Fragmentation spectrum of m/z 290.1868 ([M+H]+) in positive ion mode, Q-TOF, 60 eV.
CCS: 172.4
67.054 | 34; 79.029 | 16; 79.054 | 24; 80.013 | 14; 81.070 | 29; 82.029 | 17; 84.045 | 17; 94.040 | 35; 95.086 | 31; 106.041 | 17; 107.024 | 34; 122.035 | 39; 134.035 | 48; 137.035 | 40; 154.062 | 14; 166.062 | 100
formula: C16H23N3O2
smiles: COC(=O)c1cnc(N2CCCC2C2CCCCC2)nc1
